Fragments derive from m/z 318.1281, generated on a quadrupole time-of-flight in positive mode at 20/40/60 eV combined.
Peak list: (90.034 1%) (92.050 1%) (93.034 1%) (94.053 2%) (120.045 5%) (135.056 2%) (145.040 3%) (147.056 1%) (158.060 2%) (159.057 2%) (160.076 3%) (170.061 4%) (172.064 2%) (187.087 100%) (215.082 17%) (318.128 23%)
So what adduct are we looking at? [M+H]+
Neutral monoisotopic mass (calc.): 317.1198
Report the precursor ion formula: C16H20N3O2S+
Which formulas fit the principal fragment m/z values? 215.082 C12H11N2O2+; 187.087 C11H11N2O+; 170.061 C11H8NO+; 145.040 C8H5N2O+; 120.045 C7H6NO+
Ion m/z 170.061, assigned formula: C11H8NO+
What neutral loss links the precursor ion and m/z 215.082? C4H9NS
Neutral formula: C16H19N3O2S
Compute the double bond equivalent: 9
What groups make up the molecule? amide; thioether; benzene ring; pyrrolidine
Write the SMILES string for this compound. O=C(C1CCCN1c1nc2ccccc2o1)N1CCSCC1
